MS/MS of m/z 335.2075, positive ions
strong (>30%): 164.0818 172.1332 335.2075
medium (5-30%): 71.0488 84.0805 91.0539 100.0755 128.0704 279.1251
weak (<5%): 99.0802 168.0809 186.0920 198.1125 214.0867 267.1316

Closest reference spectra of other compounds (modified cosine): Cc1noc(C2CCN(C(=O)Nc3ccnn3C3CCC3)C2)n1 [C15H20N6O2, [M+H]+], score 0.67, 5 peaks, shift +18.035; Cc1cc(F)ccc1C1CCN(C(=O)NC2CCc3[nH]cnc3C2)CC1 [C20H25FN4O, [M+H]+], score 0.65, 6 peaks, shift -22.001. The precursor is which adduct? [M+H]+. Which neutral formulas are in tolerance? C15H28F2N4S (-0.2 ppm), C17H26N4O3 (-0.8 ppm), C12H27ClN8O (+1.8 ppm); 11 CHNOPSFCl formulas within 5 ppm. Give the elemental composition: C17H26N4O3. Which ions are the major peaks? 172.1332 C9H18NO2+; 164.0818 C8H10N3O+; 100.0755 C5H10NO+; 91.0539 C7H7+; 84.0805 C5H10N+. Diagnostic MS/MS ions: 84.0805 = tetrahydropyridinium (piperidine type). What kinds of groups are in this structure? urea; piperidine; pyrazole. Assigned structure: O=C(Nc1cc2n(n1)CCCC2)N1CCC(OC2CCOC2)CC1. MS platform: Orbitrap ID-X. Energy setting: 20% (normalized).
